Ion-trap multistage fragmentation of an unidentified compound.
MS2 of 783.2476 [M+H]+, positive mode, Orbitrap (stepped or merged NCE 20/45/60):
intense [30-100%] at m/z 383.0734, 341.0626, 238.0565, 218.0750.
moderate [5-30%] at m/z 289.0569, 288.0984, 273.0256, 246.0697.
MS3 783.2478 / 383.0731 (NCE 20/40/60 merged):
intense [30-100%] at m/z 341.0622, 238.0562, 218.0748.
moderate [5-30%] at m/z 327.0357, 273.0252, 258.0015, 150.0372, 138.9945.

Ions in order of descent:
C39H40ClN8O6S+, minus C20H24N4O5 gives C19H16ClN4OS+
Formula: C39H39ClN8O6S
Proposed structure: Cc1sc2c(c1C)C(c1ccc(Cl)cc1)=NC(CC(=O)NCCCCCC(=O)NCc1cccc3c1C(=O)N(C1CCC(=O)NC1=O)C3=O)c1nnc(C)n1-2
Q: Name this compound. PROTAC BET Degrader-10
